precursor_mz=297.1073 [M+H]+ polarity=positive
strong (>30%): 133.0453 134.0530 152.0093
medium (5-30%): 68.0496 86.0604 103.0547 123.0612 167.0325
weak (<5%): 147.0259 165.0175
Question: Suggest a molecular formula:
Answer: C14H17FN2O2S
Question: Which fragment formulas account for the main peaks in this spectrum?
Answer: 152.0093 C8H5FS+, 134.0530 C9H7F+, 133.0453 C9H6F+, 123.0612 C8H8F+, 86.0604 C4H8NO+
Question: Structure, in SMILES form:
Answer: O=C(NC1CCSc2ccc(F)cc21)C1CC(O)CN1
Question: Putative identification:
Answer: N-(6-fluoro-3,4-dihydro-2H-1-benzothiopyran-4-yl)-4-hydroxypyrrolidine-2-carboxamide
Question: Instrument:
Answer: Bruker timsTOF Pro 2
Question: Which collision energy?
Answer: 60 eV
Question: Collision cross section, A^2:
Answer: 172.2
